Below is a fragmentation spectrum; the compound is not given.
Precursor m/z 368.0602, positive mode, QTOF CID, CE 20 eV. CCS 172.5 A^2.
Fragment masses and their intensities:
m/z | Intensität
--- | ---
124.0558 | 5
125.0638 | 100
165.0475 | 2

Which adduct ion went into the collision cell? [M+H]+. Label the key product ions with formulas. 124.0558 C7H7FN+. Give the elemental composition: C16H14FNO6S. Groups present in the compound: carboxylic acid, aniline nitrogen, sulfonamide, benzene ring, aryl fluoride. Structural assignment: CN(c1ccc(F)cc1)S(=O)(=O)c1cc2c(c(C(=O)O)c1)OCCO2.
